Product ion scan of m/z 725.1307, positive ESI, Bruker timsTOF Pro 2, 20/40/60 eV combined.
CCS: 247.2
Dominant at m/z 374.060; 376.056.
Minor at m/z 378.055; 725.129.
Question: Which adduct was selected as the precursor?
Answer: [2M+Na]+
Question: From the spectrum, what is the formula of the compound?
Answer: C17H18ClNO3S
